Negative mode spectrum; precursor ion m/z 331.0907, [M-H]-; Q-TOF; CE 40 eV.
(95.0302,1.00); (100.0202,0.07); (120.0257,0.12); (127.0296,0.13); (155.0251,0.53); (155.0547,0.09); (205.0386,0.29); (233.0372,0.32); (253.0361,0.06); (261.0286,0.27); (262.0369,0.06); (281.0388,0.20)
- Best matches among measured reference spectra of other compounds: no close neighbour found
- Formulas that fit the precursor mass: C10H20ClF2N4O2P (-0.2 ppm), C17H14F2N2O3 (+2.2 ppm), C13H20ClF3O4 (-6.8 ppm); 79 CHNOPSFCl formulas within 10 ppm
- Which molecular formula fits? C17H14F2N2O3
- Parent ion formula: C17H13F2N2O3-
- Annotated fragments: 281.0388 C15H6FN2O3-, 155.0251 C9H3N2O-, 127.0296 C8H3N2-, 120.0257 C7H3FN-, 95.0302 C6H4F-
- What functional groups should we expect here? amide, methoxy, nitrile, benzene ring, aryl fluoride
- SMILES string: COc1ccc(F)c(C(=O)NCc2cc(C#N)ccc2F)c1OC
